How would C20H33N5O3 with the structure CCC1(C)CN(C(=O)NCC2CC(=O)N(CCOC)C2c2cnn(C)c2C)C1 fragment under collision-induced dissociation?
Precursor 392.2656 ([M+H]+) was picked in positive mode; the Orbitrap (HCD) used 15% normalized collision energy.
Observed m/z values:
392.2653 7 C20H34N5O3+
296.1970 35 C15H26N3O3+
250.1550 30 C13H20N3O2+
238.1551 35 C12H20N3O2+
154.0862 100 C8H12NO2+
149.0234 2
142.0862 39 C7H12NO2+
100.1120 4 C6H14N+
